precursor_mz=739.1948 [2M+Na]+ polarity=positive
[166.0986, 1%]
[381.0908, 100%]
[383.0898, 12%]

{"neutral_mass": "358.1021", "formula": "C15H22N2O4S2", "precursor_ion": "C30H44N4NaO8S4+", "rdbe": "6", "instrument": "Bruker timsTOF Pro 2", "collision_energy": "40 eV", "ccs": "259.3"}
